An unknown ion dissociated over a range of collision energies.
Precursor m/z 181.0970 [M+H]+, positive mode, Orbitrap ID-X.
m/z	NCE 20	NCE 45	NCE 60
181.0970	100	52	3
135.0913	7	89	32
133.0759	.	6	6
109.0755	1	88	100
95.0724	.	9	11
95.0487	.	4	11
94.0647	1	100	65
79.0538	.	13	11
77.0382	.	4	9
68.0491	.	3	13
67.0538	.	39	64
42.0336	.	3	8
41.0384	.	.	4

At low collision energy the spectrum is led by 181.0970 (C9H13N2O2+); at high energy, 109.0755 (C6H9N2+) takes over.
1. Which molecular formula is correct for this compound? C9H12N2O2
2. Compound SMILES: C1CC(C(=O)O)Cc2[nH]c(C)nc21
